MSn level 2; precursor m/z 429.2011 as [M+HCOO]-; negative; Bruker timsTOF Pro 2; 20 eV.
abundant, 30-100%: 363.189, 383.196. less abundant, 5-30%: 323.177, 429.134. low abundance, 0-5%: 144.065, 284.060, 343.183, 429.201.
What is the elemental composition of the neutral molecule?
C20H27F3N2O2
Structure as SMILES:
O=C(NCC1CC(O)CN1Cc1ccccc1)C1CCCCC1C(F)(F)F
